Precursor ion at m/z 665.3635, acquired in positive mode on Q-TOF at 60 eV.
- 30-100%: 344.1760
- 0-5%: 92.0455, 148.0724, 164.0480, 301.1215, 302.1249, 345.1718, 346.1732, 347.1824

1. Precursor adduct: [2M+Na]+
2. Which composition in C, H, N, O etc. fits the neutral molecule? C17H27N3OS
3. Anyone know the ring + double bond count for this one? 6
4. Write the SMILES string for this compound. CC(=O)N(CC1CCCN1Cc1ncc(C(C)C)s1)C1CC1
